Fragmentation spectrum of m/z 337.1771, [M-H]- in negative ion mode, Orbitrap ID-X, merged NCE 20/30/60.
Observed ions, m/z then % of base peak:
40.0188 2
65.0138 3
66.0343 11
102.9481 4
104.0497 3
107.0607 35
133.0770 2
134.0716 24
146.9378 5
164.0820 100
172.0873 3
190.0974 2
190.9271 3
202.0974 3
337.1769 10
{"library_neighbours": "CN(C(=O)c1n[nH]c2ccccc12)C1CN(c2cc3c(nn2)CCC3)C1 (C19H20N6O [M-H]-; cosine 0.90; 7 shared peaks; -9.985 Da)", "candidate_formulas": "C17H26N2O5 (+0.6 ppm), C20H31ClS (+2.6 ppm), C18H22N6O (-3.3 ppm); 19 CHNOPSFCl formulas within 5 ppm", "formula": "C18H22N6O", "fragments": "172.0873 C10H10N3-; 164.0820 C8H10N3O-; 134.0716 C7H8N3-; 107.0607 C6H7N2-; 66.0343 C4H4N-; 65.0138 C3HN2-", "name": "N-(1-{5H,6H,7H-cyclopenta[c]pyridazin-3-yl}azetidin-3-yl)-3-cyclopropyl-N-methyl-1H-pyrazole-5-carboxamide", "smiles": "c1(N2CC(N(C)C(=O)c3cc(C4CC4)[nH]n3)C2)cc2c(nn1)CCC2"}
